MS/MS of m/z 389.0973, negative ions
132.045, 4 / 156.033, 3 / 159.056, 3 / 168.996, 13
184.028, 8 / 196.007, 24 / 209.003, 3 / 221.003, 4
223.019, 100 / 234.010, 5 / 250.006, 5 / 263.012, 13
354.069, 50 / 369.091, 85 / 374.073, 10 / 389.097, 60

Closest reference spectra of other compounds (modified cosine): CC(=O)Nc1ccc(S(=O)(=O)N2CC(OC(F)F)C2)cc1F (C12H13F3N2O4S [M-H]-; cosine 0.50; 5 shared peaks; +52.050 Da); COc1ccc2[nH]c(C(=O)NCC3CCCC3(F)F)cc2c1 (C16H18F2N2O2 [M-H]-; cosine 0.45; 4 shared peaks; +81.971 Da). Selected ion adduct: [M-H]-. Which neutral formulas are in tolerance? C17H21F3N2OS2 (-0.4 ppm), C19H19FN2O4S (-1.0 ppm), C13H21ClF6O4 (+3.4 ppm); 173 CHNOPSFCl formulas within 10 ppm. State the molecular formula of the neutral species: C19H19FN2O4S. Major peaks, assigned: 369.091 C19H17N2O4S-, 354.069 C18H14N2O4S-, 263.012 C11H7N2O4S-. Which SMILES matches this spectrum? c1(S(C)(=O)=O)ccc(Cc2noc(C(F)Cc3ccccc3)n2)cc1OC. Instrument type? Bruker timsTOF Pro 2. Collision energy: 20/40/60 eV combined. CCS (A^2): 190.7.
